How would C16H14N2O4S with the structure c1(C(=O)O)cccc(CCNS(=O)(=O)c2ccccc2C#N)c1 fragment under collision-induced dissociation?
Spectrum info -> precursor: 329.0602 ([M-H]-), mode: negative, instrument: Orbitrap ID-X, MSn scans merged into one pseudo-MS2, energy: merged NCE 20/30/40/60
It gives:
m/z (Th)           RelativeIntensity  Ion
41.014             10
63.962             17                 O2S-
64.970             16                 HO2S-
77.965             7                  NO2S-
90.035             11
91.055             12                 C7H7-
92.050             6
102.034            13                 C7H4N-
103.969            5
116.050            6                  C8H6N-
117.046            53
118.030            61
118.066            5                  C8H8N-
135.045            24                 C8H7O2-
181.008            63                 C7H5N2O2S-
184.043            9                  C8H10NO2S-
221.108            8
265.098            5
285.070            8                  C15H13N2O2S-
329.060            100                C16H13N2O4S-
